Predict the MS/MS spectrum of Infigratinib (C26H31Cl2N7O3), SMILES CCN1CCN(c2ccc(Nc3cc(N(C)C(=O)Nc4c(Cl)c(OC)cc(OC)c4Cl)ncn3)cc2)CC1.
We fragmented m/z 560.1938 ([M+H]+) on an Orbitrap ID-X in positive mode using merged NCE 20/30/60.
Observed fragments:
mass	rel. int. %	ion
72.0805	5	C4H10N+
84.0805	4	C5H10N+
112.0993	3	C6H12N2+
196.0866	7	C12H10N3+
198.1021	4
201.1382	3
214.1085	5	C11H12N5+
228.1492	25
240.1241	3	C13H14N5+
242.1396	9	C13H16N5+
255.1603	2
269.1755	40
311.1977	8	C17H23N6+
313.2132	100	C17H25N6+
339.1922	5	C18H23N6O+
560.1932	3	C26H32Cl2N7O3+
